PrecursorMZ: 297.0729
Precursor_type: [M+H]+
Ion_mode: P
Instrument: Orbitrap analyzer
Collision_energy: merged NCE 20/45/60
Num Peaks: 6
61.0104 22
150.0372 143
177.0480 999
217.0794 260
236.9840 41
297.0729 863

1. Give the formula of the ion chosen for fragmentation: C13H17N2O2S2+
2. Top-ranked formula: C13H16N2O2S2
3. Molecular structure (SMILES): Cc1cccc2nc(N3CCC(S(C)(=O)=O)C3)sc12
